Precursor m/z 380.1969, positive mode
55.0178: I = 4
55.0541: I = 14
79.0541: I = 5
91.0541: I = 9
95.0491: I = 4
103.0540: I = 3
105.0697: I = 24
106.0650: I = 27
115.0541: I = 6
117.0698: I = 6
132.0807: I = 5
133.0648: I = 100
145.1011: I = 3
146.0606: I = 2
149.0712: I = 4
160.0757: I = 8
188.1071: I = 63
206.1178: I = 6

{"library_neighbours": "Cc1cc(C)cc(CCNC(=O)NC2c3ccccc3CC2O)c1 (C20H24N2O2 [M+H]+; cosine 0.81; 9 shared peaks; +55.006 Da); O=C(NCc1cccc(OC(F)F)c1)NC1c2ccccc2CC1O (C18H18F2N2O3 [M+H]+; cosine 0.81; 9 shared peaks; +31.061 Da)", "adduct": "[M+H]+", "candidate_formulas": "C22H25N3O3 (+0.1 ppm), C18H29F3NO2P (+2.2 ppm), C17H34ClN3S2 (+3.6 ppm); 30 CHNOPSFCl formulas within 5 ppm", "formula": "C22H25N3O3", "name": "N-[3-({[(2-hydroxy-2,3-dihydro-1H-inden-1-yl)carbamoyl]amino}methyl)phenyl]cyclobutanecarboxamide", "smiles": "c1cccc2c1C(NC(=O)NCc1cccc(NC(=O)C3CCC3)c1)C(O)C2", "instrument": "Orbitrap ID-X", "collision_energy": "NCE 60"}
